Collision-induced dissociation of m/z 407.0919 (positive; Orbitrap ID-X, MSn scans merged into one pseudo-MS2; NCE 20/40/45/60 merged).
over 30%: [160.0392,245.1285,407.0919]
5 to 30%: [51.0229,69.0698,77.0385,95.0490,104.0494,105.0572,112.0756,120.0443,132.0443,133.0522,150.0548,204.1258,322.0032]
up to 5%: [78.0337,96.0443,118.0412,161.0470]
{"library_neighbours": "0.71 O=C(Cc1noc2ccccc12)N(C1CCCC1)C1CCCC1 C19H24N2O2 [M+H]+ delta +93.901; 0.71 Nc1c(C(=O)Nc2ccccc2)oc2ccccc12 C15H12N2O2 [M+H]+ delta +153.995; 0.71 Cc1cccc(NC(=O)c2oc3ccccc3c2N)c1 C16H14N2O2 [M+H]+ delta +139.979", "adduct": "[M+H]+", "neutral_mass": "406.0851", "candidate_formulas": "C20H20Cl2N2O3 (-1.2 ppm), C9H20F5N4O4PS (-4.1 ppm), C21H23ClO2S2 (+4.5 ppm); 115 CHNOPSFCl formulas within 5 ppm", "formula": "C20H20Cl2N2O3", "precursor_ion": "C20H21Cl2N2O3+", "smiles": "O=C(COc1ccc(Cl)cc1Cl)Nc1ccc(C(=O)N2CCCCC2)cc1"}
